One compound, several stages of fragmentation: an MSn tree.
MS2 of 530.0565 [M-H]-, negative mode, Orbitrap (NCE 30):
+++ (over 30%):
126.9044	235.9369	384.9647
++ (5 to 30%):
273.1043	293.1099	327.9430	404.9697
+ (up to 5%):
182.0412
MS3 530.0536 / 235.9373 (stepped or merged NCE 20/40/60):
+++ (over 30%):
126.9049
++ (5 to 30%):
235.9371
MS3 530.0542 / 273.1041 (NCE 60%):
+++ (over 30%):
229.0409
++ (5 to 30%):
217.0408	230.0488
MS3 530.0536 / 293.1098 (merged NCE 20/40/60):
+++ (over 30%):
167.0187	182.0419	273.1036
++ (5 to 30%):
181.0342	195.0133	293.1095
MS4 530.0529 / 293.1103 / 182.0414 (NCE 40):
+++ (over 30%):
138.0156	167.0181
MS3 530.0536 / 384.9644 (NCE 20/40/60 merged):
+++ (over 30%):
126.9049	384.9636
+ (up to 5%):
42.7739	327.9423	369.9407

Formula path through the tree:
C21H20F3IN3O2-, minus C15H16F2N2O2 gives C6H4FIN-
C21H20F3IN3O2-, minus C6H6F2IN gives C15H14FN2O2-
Formula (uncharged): C21H21F3IN3O2
Annotation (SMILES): O=C(c1ccc(F)c(F)c1Nc1ccc(I)cc1F)N1CC(O)(C2CCCCN2)C1
Any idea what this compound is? Cobimetinib
